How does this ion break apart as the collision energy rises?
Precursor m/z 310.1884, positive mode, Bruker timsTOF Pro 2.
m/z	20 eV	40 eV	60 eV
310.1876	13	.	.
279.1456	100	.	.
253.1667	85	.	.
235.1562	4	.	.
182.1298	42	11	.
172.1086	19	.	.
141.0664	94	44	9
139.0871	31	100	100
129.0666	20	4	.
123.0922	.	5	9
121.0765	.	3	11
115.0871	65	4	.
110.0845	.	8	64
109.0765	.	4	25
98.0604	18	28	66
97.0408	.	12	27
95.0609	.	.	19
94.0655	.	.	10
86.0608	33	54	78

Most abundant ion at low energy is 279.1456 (C13H19N4O3+); at high energy it is 139.0871 (C7H11N2O+).
Ion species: [M+H]+
Chemical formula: C14H23N5O3
Any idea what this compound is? 1-{3-[3-(3,5-dimethyl-1H-pyrazol-4-yl)morpholin-4-yl]-3-oxopropyl}-3-methylurea
Elucidated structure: C1COCC(c2c(C)n[nH]c2C)N1C(=O)CCNC(=O)NC
